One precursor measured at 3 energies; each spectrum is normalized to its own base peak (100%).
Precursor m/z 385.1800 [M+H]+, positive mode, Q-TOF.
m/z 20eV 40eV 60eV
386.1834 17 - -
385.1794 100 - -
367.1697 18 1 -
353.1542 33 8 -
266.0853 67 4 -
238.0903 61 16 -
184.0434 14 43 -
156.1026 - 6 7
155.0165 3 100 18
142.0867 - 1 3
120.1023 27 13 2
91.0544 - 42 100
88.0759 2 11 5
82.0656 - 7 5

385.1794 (C18H29N2O5S+) is most intense at low collision energy but is overtaken by 91.0544 (C7H7+) at high collision energy.
1. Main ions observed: 367.1697 C18H27N2O4S+; 353.1542 C17H25N2O4S+; 266.0853 C13H16NO3S+; 238.0903 C12H16NO2S+; 184.0434 C8H10NO2S+; 155.0165 C7H7O2S+; 120.1023 C5H14NO2+; 91.0544 C7H7+
2. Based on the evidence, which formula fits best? C18H28N2O5S
3. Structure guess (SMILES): COCCN(CCO)C(=O)C1CCN(S(=O)(=O)c2ccc(C)cc2)CC1
